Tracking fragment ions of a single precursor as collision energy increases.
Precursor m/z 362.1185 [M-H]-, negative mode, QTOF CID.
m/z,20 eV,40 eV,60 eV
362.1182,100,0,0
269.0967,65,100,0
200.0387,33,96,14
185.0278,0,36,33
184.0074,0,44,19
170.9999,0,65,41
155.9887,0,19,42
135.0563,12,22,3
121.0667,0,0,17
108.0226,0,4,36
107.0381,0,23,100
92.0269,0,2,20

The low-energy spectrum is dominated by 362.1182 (C17H20N3O4S-), the high-energy spectrum by 107.0381 (C6H5NO-).
So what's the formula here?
C17H21N3O4S
Structure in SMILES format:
CCOc1ccc(S(=O)(=O)N2CCN(C(=O)c3ccc[nH]3)CC2)cc1
